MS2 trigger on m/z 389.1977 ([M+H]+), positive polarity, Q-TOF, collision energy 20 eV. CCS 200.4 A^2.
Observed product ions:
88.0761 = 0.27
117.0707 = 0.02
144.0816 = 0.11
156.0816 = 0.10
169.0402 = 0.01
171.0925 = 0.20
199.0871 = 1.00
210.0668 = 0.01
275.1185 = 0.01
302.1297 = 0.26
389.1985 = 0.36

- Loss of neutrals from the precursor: C4H9NO (morpholine) to 302.1297
- Empirical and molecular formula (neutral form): C23H24N4O2
- Enter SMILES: Cc1ccc(C(CNc2oc(-c3ccccc3)nc2C#N)N2CCOCC2)cc1
